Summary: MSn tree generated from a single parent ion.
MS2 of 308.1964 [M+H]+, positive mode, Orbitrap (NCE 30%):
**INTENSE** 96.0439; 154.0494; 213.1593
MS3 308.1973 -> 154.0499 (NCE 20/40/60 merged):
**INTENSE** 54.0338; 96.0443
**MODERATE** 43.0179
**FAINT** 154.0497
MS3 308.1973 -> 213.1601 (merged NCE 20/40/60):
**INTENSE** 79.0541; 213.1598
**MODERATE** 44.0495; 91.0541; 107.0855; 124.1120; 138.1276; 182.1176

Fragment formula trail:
C16H26N3O3+ -(C9H18N2)-> C7H8NO3+
C16H26N3O3+ -(C5H5NO)-> C11H21N2O2+
- Formula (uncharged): C16H25N3O3
- Please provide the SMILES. Cc1cnc(COCC(=O)N2CCC3(CCCN3C)CC2)o1
